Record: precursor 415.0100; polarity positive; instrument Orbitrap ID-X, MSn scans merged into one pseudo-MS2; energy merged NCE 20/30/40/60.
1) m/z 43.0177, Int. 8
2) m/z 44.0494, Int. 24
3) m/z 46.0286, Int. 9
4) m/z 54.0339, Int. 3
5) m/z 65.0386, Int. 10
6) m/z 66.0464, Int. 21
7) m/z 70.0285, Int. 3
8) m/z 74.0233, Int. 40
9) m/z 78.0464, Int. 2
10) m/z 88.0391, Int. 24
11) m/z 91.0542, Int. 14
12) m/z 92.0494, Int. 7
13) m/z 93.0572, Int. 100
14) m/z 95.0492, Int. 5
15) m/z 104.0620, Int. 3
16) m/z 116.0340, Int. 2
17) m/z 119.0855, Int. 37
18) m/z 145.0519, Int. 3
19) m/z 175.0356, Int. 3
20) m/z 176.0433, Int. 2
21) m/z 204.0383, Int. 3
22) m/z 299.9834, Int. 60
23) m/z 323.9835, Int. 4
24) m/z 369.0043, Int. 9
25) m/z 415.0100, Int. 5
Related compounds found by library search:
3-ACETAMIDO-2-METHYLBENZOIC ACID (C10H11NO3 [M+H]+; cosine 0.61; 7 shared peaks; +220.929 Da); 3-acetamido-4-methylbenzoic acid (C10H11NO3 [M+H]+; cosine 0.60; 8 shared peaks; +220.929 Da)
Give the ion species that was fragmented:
[M+H]+
Formula:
C16H13BrF2N2O4
Label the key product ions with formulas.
369.0043 C15H12BrF2N2O2+, 299.9834 C12H9BrF2NO+, 93.0572 C6H7N+, 88.0391 C3H6NO2+, 74.0233 C2H4NO2+, 66.0464 C5H6+, 65.0386 C5H5+, 44.0494 C2H6N+
From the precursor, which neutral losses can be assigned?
CH2O2 (formic acid (or H2O + CO)) to 369.0043
Give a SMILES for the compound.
NC(CC(=O)Nc1ccc(Oc2cc(F)c(F)cc2Br)cc1)C(=O)O
